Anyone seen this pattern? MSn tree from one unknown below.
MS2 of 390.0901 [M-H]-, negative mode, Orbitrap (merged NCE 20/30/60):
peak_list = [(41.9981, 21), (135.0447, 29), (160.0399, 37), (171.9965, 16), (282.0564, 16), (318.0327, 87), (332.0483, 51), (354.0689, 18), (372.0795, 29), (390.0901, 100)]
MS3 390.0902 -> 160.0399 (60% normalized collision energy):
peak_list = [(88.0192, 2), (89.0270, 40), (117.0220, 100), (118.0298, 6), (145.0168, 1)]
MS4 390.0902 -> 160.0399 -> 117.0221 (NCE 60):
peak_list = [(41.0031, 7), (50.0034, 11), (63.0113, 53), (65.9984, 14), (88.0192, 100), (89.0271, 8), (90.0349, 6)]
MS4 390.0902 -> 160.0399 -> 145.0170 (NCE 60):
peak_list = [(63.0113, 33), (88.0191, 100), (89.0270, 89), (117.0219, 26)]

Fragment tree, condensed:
C20H18ClFNO4- -(C11H12ClFO2)-> C9H6NO2- -(C2H3O)-> C7H3NO-
C20H18ClFNO4- -(C11H12ClFO2)-> C9H6NO2- -(CH3)-> C8H3NO2-
Candidate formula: C20H19ClFNO4
What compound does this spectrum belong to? Tonabersat
Annotated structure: CC(=O)c1ccc2c(c1)C(NC(=O)c1ccc(F)c(Cl)c1)C(O)C(C)(C)O2
